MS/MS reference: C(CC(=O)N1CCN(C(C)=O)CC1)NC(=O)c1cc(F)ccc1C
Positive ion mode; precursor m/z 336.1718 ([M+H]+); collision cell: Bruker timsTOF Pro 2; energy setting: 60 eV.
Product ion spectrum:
(83.029 16),(87.091 6) C4H11N2+,(89.038 2) C7H5+,(109.045 100) C7H6F+,(137.040 36) C8H6FO+,(137.108 4) C8H13N2+
